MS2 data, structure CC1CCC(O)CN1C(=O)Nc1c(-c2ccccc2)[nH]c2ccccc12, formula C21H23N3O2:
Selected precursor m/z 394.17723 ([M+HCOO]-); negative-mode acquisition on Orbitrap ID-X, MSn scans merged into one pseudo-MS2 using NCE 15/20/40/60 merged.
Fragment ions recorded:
Large | 205.07637 [C14H9N2-]	233.07151 [C15H9N2O-]	348.17159 [C21H22N3O2-]
Medium | 102.03442	206.08431 [C14H10N2-]
Small | 112.07634 [C6H10NO-]	207.09220 [C14H11N2-]
